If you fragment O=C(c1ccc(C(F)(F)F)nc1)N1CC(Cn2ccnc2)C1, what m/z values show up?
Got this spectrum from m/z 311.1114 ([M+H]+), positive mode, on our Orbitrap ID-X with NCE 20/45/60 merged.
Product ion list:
above 30% of base peak: m/z 174.0160 [C7H3F3NO+], 311.1112 [C14H14F3N4O+]
5-30%: m/z 69.0445 [C3H5N2+], 109.0758 [C6H9N2+], 121.0758 [C7H9N2+], 146.0210 [C6H3F3N+], 164.0316
below 5%: m/z 81.0445 [C4H5N2+]
